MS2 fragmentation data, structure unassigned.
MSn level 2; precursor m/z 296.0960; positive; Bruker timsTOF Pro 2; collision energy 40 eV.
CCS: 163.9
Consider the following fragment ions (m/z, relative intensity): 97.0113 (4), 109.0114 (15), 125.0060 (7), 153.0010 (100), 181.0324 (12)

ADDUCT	[M+H]+
FORMULA	C14H17NO4S
SMILES	CCS(=O)c1ccccc1C(=O)NC1CC(C(=O)O)C1
